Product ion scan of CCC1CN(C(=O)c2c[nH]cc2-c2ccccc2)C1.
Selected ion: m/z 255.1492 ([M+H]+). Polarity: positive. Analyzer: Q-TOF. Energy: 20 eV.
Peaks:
+++ [above 30% of base peak]: 170.0610 255.1498. ++ [5-30%]: 69.0704 86.0969 112.0766.
Collision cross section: 159.9
